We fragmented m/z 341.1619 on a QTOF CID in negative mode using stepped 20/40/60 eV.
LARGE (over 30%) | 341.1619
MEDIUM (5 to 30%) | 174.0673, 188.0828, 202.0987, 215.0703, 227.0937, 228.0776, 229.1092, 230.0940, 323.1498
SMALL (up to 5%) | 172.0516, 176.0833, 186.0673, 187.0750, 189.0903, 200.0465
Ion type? [M-H]-. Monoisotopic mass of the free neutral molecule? 342.1692. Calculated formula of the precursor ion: C18H21N4O3-. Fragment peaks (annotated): 230.0940 C12H12N3O2-, 229.1092 C12H13N4O-, 227.0937 C12H11N4O-, 202.0987 C11H12N3O-, 188.0828 C10H10N3O-. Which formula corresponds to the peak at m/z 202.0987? C11H12N3O-. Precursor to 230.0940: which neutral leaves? C6H9NO. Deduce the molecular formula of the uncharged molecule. C18H22N4O3. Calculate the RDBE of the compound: 10. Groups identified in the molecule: amide, pyridine, furan, pyrazole. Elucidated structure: C(CC(=O)NCCc1ccco1)c1c(C)c2c(C)nn(C)c2[nH]c1=O.
